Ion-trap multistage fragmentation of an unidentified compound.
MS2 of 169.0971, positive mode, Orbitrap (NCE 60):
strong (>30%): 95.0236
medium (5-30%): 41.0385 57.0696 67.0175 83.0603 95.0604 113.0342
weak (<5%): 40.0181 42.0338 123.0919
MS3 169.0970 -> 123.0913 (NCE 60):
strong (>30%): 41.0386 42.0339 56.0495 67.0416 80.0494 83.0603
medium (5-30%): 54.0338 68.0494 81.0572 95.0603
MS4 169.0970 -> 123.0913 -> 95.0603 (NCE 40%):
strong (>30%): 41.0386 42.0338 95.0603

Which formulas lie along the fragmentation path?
C8H13N2O2+ -(CH2O2)-> C7H11N2+ -(C2H4)-> C5H7N2+
{"adduct": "[M+H]+", "formula": "C8H12N2O2", "smiles": "C(C)(C)Cn1ccc(C(=O)O)n1", "name": "1-ISOBUTYL-1H-PYRAZOLE-3-CARBOXYLIC ACID"}
